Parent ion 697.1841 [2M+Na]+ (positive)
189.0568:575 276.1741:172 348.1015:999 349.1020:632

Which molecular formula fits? C16H19NO5S. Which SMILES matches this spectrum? COc1ccc2oc(C)c(C(=O)N(C)C3CCS(=O)(=O)C3)c2c1. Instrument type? Bruker timsTOF Pro 2. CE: 40 eV. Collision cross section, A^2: 235.1.
